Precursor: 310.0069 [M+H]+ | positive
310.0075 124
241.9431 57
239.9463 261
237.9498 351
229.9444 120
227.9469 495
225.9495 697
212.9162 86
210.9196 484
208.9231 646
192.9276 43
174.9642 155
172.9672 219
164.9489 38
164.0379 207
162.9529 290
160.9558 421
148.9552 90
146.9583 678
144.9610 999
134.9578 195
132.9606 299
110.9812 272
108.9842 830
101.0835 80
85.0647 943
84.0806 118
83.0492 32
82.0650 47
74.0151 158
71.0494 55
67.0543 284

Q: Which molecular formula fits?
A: C11H13Cl2NO3S
Q: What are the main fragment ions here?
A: 144.9610 C6H3Cl2+; 108.9842 C6H2Cl+; 85.0647 C5H9O+
Q: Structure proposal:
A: O=S(=O)(NCC1CCCO1)c1c(Cl)cccc1Cl
Q: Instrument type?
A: Bruker timsTOF Pro 2
Q: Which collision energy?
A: 20/40/60 eV combined
Q: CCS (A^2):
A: 158.2
